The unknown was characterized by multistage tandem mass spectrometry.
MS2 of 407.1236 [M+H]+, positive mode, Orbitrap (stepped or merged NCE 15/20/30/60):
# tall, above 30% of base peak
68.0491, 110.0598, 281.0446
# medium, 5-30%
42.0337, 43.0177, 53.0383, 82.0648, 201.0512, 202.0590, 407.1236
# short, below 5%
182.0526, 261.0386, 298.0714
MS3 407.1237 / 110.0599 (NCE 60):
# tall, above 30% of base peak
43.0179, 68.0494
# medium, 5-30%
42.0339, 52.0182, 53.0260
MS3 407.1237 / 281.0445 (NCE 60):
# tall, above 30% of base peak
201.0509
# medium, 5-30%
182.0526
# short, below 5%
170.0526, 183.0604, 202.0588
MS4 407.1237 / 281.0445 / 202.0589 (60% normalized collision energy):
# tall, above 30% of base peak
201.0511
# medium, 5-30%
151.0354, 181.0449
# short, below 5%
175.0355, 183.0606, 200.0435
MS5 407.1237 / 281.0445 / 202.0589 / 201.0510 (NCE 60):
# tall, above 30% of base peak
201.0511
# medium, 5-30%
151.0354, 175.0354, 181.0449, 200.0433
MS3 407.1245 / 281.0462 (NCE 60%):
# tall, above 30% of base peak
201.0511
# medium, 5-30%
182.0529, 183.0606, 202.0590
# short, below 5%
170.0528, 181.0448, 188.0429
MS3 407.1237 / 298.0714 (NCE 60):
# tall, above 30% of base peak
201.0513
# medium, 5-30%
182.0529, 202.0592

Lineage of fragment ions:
C20H21F2N2O3S+, minus C14H13F2NO2S gives C6H8NO+
C20H21F2N2O3S+, minus C6H10N2O gives C14H11F2O2S+, minus CH3O2S gives C13H8F2+, minus H gives C13H7F2+
C20H21F2N2O3S+, minus C6H7NO gives C14H14F2NO2S+
1. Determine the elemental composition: C20H20F2N2O3S
2. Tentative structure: Cc1noc(C)c1CNC(c1cccc(S(C)(=O)=O)c1)c1cc(F)ccc1F
3. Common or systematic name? [(2,5-difluorophenyl)(3-methanesulfonylphenyl)methyl][(3,5-dimethyl-1,2-oxazol-4-yl)methyl]amine
